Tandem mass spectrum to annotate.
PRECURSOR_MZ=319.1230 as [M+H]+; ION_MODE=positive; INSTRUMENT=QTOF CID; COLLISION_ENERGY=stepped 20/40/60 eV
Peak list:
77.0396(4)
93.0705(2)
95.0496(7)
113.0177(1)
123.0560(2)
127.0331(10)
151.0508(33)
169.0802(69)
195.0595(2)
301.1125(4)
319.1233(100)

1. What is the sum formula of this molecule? C15H18N4O2S
2. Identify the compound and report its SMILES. Cc1n[nH]c(=O)c(C(=O)Nc2nc3c(s2)CC(C)CC3)c1C
